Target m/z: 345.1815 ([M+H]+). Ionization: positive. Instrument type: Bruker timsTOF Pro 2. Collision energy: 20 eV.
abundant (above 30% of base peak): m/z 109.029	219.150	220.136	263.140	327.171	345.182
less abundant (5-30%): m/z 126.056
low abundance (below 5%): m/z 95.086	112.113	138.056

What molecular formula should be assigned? C19H24N2O4
Predicted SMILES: Cc1coc(C(=O)NC2CCCCCC2NC(=O)c2cc(C)co2)c1
What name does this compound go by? 4-methyl-N-[(1R,2S)-2-(4-methylfuran-2-amido)cycloheptyl]furan-2-carboxamide
